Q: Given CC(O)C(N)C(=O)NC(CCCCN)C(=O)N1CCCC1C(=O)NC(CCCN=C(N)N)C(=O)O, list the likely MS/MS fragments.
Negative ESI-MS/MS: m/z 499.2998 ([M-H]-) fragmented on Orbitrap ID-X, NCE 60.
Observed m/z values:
• pic 73.040 / 15 "C2H5N2O-"
• pic 113.071 / 11 "C5H9N2O-"
• pic 114.055 / 6
• pic 131.082 / 27
• pic 144.113 / 13
• pic 154.097 / 5
• pic 156.113 / 7
• pic 173.104 / 8 "C6H13N4O2-"
• pic 181.134 / 16
• pic 184.108 / 18
• pic 184.144 / 100
• pic 209.140 / 7
• pic 210.124 / 6
• pic 224.140 / 4 "C11H18N3O2-"
• pic 226.167 / 6 "C10H20N5O-"
• pic 228.134 / 69
• pic 270.156 / 18 "C11H20N5O3-"
• pic 272.208 / 5 "C12H26N5O2-"
• pic 312.240 / 7 "C15H30N5O2-"
